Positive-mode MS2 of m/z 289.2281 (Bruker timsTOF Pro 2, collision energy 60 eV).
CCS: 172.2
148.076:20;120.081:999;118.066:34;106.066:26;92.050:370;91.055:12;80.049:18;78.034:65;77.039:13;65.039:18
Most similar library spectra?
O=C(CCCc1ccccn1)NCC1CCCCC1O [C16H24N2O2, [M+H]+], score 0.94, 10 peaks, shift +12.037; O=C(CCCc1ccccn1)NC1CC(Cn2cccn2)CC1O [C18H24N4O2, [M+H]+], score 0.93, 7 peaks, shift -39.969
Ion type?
[M+H]+
State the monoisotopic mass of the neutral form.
288.2202
Formula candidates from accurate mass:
C15H29FN2O2 (-1.7 ppm), C18H28N2O (+2.3 ppm), C17H33ClO (-4.1 ppm), C15H32N2OS (-9.4 ppm); 6 CHNOPSFCl formulas within 10 ppm
Neutral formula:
C18H28N2O
Key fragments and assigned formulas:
120.081 C8H10N+, 118.066 C8H8N+, 92.050 C6H6N+, 78.034 C5H4N+
Rings/DBs:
6
Top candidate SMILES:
CCC(C)(C)C1CCCN1C(=O)CCCc1ccccn1
